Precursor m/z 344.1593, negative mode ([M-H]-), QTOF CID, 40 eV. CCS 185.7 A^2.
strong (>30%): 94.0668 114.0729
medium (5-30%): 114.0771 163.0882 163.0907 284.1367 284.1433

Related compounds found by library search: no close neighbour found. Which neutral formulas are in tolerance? C16H22F3N3O2 (+0.5 ppm), C9H22F3N9S (-1.5 ppm), C15H28N3O2PS (+7.5 ppm), C14H21F6N3 (+7.6 ppm), C12H18F3N9 (+8.3 ppm); 45 CHNOPSFCl formulas within 10 ppm. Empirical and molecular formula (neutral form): C16H22F3N3O2. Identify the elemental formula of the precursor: C16H21F3N3O2-. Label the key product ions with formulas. 284.1433 C16H18N3O2-; 114.0729 C6H9FN-; 94.0668 C6H8N-. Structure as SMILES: CCC(CNC(=O)c1cncc(N2CCOCC2)c1)CC(F)(F)F.
